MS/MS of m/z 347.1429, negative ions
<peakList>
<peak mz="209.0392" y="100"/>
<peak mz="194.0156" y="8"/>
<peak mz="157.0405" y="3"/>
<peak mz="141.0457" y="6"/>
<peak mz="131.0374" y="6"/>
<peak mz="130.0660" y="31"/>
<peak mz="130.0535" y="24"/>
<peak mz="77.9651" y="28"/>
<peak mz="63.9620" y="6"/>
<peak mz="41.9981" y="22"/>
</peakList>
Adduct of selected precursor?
[M-H]-
Possible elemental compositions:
C18H24N2O3S (-1.7 ppm), C20H25ClO3 (+2.7 ppm), C15H25FN2O4S (-5.0 ppm); 36 CHNOPSFCl formulas within 5 ppm
What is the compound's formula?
C18H24N2O3S
Give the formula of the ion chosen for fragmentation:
C18H23N2O3S-
Functional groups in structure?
amide; sulfonamide; benzene ring; indole
SMILES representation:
Cn1cc(S(=O)(=O)NC(=O)CCCC2CCCC2)c2ccccc21
Instrument:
Orbitrap ID-X
Energy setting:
NCE 60%
